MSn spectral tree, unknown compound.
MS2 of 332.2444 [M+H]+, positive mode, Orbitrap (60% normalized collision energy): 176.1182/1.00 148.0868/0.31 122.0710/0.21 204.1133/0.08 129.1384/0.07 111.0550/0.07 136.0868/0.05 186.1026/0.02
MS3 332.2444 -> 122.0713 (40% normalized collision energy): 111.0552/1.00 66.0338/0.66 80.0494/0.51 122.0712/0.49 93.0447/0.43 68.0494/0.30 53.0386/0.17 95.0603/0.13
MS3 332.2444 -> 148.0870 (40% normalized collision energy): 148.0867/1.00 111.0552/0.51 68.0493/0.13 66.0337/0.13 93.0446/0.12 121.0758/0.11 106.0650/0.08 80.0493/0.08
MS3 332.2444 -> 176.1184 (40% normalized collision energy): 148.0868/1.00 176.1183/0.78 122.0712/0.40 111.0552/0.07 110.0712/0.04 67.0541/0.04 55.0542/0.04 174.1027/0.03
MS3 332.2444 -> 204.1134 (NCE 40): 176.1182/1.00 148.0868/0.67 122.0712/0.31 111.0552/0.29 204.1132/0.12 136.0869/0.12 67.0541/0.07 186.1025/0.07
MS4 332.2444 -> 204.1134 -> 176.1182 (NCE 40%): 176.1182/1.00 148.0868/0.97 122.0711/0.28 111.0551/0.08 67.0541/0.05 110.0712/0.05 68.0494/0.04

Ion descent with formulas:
C18H30N5O+ -(C12H22N2O)-> C6H8N3+
C18H30N5O+ -(C10H20N2O)-> C8H10N3+
C18H30N5O+ -(C8H16N2O)-> C10H14N3+
C18H30N5O+ -(C7H16N2)-> C11H14N3O+ -(CO)-> C10H14N3+
{"formula": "C18H29N5O", "name": "4-METHYL-2-[3-(4-PROPYLPIPERAZINE-1-CARBONYL)PIPERIDIN-1-YL]PYRIMIDINE", "smiles": "CCCN1CCN(C(=O)C2CCCN(c3nccc(C)n3)C2)CC1"}
